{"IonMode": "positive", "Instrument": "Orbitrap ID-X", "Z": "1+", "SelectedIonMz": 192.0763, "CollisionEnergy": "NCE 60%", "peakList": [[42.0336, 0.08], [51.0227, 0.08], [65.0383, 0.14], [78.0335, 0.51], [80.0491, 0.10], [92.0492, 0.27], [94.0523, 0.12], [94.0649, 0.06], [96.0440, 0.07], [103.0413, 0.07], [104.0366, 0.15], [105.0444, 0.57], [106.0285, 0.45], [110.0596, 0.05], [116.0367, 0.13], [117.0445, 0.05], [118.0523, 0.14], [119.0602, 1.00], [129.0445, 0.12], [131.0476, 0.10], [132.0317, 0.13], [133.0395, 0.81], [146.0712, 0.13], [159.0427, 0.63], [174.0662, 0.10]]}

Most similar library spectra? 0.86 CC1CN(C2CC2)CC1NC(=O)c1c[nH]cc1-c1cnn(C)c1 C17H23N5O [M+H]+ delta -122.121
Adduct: [M+H]+
Molecular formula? C9H9N3O2
What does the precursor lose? CH2O2 (formic acid (or H2O + CO)) to 146.0712
Functional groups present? carboxylic acid; pyrazole
What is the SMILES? Cn1cc(-c2c[nH]cc2C(=O)O)cn1
Which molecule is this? 4-(1-methyl-1H-pyrazol-4-yl)-1H-pyrrole-3-carboxylic acid
